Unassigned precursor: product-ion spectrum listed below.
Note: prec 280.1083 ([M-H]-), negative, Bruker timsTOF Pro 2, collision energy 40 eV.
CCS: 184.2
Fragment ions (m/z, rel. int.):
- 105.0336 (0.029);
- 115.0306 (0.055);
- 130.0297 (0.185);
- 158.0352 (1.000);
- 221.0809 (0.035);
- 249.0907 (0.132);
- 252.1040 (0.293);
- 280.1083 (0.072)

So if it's [M-H]-, the molecule itself is 280.1083 + 1.0073 = 281.1156 Da.
Candidates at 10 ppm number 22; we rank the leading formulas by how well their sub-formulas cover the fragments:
C9H12FN9O +2.5 ppm, 100%
C13H16FN3O3 -7.1 ppm, 100%
C16H15N3O2 -3.0 ppm, 98%
C7H17FN7O2P -3.4 ppm, 97%
Parsimony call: C16H15N3O2 (-3.0 ppm, RDBE 11) beats C9H12FN9O, which covers the fragments equally but needs more heteroatom kinds.
Identify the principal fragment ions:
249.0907 C15H11N3O-, loss of CH3O
158.0352 C8H4N3O-, loss of C8H10O
130.0297 C8H4NO-, loss of C8H10N2O
115.0306 C7H3N2-, loss of C9H11NO2
Substructures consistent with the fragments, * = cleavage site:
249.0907 *Cc1ccc(C(=O)Nc2cccc3cn[nH]c23)cc1
158.0352 *C(=O)Nc1cccc2cn[nH]c12
130.0297 *Cc1ccc(C(=O)N*)cc1
115.0306 *c1cccc2cn[nH]c12
Compound: COCc1ccc(C(=O)Nc2cccc3cn[nH]c23)cc1; Formula: C16H15N3O2
